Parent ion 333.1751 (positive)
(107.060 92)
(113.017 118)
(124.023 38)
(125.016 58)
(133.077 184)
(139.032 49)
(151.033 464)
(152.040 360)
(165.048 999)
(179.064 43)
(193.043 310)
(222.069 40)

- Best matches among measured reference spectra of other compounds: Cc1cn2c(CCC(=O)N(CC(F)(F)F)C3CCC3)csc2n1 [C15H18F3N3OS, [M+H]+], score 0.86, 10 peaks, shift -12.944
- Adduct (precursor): [M+H]+
- Chemical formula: C17H24N4OS
- SMILES: Cc1cn2c(CCC(=O)N3CCN(CC4CC4)CC3)csc2n1
- Instrument: Bruker timsTOF Pro 2
- Which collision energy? 60 eV
- CCS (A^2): 187.4
